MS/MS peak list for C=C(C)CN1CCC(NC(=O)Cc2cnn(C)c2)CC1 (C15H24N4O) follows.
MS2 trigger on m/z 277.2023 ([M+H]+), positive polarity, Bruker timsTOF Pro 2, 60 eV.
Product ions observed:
++ (5-30%): [68.0498 [C4H6N+], 80.0492 [C5H6N+], 84.0806 [C5H10N+], 94.0648 [C6H8N+], 108.0810 [C7H10N+], 122.0973 [C8H12N+]]
+++ (above 30% of base peak): [82.0651 [C5H8N+], 95.0610 [C5H7N2+]]
